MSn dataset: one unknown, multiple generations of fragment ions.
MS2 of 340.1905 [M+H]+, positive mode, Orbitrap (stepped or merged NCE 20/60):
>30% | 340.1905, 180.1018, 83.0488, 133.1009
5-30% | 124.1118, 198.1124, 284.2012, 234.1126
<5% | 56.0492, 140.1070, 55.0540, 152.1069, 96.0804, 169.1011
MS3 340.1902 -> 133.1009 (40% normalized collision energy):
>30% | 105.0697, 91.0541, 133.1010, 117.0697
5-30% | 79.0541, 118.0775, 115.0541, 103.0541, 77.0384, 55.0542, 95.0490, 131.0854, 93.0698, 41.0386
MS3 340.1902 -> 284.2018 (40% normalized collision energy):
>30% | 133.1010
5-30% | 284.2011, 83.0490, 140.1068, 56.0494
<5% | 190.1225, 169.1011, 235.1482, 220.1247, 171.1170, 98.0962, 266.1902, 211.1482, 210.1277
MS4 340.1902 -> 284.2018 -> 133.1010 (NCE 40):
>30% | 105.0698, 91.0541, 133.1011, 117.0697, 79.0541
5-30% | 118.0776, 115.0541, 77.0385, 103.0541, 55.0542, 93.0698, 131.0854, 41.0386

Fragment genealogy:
C21H26NO3+ -(C2O2)-> C19H26NO+
formula: C21H25NO3
smiles: Cc1cc(C)c(-c2c(O)c3c(n(C)c2=O)CC(C)(C)CC3=O)c(C)c1
